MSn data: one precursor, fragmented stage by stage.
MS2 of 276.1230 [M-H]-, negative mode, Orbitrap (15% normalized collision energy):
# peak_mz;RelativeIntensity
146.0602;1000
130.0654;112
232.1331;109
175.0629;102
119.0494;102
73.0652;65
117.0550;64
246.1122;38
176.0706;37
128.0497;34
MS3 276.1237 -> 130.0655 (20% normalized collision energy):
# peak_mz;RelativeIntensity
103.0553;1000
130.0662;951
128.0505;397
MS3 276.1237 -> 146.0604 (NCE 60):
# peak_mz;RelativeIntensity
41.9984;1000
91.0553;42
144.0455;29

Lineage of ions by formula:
C15H18NO4- -(C6H10O4)-> C9H8N-
C15H18NO4- -(C6H10O3)-> C9H8NO-
Top-ranked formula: C15H19NO4
Structure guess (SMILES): CC(C)(C)OC(=O)N1CCc2ccccc2C1C(=O)O
